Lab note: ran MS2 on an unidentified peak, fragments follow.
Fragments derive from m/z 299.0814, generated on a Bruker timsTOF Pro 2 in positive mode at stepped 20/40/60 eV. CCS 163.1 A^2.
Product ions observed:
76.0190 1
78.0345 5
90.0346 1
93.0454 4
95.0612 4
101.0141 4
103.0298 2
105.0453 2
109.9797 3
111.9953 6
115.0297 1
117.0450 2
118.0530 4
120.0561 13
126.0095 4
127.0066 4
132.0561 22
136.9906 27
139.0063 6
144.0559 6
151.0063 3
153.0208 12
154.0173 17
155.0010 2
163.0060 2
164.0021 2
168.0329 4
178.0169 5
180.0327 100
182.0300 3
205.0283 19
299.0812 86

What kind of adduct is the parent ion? [M+H]+
Which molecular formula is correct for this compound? C14H11ClN6
Connectivity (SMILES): CN(Cc1nnc2ccccn12)c1ccc(Cl)c(C#N)n1
Identified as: 3-chloro-6-[methyl({[1,2,4]triazolo[4,3-a]pyridin-3-yl}methyl)amino]pyridine-2-carbonitrile
